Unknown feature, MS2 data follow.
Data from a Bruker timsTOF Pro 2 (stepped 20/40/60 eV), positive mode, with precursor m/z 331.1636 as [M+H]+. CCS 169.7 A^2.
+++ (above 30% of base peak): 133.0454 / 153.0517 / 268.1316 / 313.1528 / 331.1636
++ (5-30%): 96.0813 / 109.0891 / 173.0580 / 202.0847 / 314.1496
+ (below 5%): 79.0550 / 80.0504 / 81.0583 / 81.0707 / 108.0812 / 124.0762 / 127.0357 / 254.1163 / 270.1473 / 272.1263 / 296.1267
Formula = C16H21F3N2O2
Smiles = NC(=O)CC1(O)CCCN(CCc2cccc(C(F)(F)F)c2)C1
